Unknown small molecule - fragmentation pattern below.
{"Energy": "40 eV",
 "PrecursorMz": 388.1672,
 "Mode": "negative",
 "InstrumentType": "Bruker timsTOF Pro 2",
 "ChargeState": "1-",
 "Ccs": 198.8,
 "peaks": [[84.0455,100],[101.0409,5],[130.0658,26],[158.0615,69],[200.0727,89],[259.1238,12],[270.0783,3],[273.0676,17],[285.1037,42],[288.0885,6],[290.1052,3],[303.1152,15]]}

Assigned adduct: [M-H]-. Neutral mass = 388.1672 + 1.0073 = 389.1745 Da.
How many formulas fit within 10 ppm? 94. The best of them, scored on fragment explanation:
C23H23N3O3 +1.4 ppm, 100%
C21H28NO4P -2.9 ppm, 99%
C22H28ClNO3 -3.3 ppm, 98%
C19H27F3NO2P +3.4 ppm, 99%
Tied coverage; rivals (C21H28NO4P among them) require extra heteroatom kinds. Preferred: C23H23N3O3, +1.4 ppm, RDBE 14.
Product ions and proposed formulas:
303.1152 C19H15N2O2-, loss of C4H7NO
285.1037 C19H13N2O-, loss of C4H9NO2
273.0676 C17H9N2O2-, loss of C6H13NO
200.0727 C12H10NO2-, loss of C11H12N2O
158.0615 C10H8NO-, loss of C13H14N2O2
130.0658 C9H8N-, loss of C14H14N2O3
84.0455 C4H6NO-, loss of C19H16N2O2
Matched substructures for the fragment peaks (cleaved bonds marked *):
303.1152 *CC(NC(=O)c1cn(C)c(=O)c2ccccc12)c1ccccc1
273.0676 *C(NC(=O)c1cn(*)c(=O)c2ccccc12)c1ccccc1
158.0615 *c1cn(C)c(=O)c2ccccc12
84.0455 *N1CCCC1=O
The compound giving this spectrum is 2-methyl-1-oxo-N-[2-(2-oxopyrrolidin-1-yl)-1-phenylethyl]-1,2-dihydroisoquinoline-4-carboxamide, C23H23N3O3, SMILES Cn1cc(C(=O)NC(CN2CCCC2=O)c2ccccc2)c2ccccc2c1=O.
